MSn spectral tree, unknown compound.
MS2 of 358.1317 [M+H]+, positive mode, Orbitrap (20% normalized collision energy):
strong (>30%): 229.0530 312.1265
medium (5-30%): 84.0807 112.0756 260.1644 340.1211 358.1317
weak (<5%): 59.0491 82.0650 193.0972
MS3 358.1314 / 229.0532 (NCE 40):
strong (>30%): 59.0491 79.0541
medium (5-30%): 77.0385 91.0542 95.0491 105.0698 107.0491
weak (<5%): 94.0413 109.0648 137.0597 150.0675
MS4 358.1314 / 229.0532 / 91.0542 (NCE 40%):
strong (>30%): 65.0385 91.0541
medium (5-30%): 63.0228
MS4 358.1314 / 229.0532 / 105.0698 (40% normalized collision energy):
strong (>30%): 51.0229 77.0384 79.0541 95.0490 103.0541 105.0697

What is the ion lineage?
C16H24NO6S+, minus C6H11NO2 gives C10H13O4S+, minus C3H6O4S gives C7H7+
C16H24NO6S+, minus C6H11NO2 gives C10H13O4S+, minus C2H4O4S gives C8H9+
Formula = C16H23NO6S
Smiles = COCCOc1ccc(S(=O)(=O)N2CCCC(C(=O)O)C2)cc1C
